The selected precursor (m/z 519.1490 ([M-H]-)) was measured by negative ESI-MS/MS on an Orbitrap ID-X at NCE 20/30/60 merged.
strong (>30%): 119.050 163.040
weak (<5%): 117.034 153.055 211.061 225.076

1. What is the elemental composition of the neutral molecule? C25H28O12
2. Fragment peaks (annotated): 163.040 C9H7O3-, 119.050 C8H7O-
3. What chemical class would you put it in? Phenylpropanoids and polyketides > Tannins > Hydrolyzable tannins
4. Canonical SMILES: COc1cc(C(=O)OCC2OC(Oc3ccccc3C=CC(=O)O)C(O)C(O)C2O)cc(OC)c1OC
